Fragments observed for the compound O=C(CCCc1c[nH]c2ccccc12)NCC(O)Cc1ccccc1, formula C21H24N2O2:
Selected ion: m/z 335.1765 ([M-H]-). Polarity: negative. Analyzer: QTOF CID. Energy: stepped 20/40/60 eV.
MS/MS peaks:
major, >30%: [243.114 [C14H15N2O2-]]
moderate, 5-30%: [116.051 [C8H6N-], 184.077 [C12H10NO-], 215.120 [C13H15N2O-], 225.104 [C14H13N2O-], 317.166 [C21H21N2O-], 335.177 [C21H23N2O2-]]
CCS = 180.1
